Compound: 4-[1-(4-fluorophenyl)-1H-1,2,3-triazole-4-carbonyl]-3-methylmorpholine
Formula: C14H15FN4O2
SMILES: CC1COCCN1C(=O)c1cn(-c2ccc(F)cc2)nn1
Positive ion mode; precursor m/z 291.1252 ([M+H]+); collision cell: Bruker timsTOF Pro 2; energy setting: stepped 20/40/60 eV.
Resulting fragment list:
strong [>30%]: 164.052 | medium [5-30%]: 135.049, 150.072, 162.036, 95.030 [C6H4F+], 124.057, 109.046 [C7H6F+], 122.041, 263.120, 162.072, 134.042, 176.087
Collision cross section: 167.3
